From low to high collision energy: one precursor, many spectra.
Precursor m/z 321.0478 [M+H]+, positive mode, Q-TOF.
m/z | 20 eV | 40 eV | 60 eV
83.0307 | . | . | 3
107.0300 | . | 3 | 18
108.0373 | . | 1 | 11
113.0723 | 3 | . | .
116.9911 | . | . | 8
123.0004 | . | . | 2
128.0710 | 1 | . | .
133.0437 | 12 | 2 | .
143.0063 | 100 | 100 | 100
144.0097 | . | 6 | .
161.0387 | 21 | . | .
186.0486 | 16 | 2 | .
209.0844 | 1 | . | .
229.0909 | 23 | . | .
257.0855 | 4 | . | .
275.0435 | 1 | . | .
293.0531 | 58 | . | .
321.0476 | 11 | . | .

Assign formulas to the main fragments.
293.0531 C11H15ClFN2O2S+; 143.0063 C7H5ClF+; 133.0437 C4H9N2OS+; 108.0373 C7H5F+; 107.0300 C7H4F+
Formula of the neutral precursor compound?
C12H14ClFN2O3S
Annotation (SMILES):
CC1C(=O)NCCN1S(=O)(=O)Cc1ccc(F)c(Cl)c1
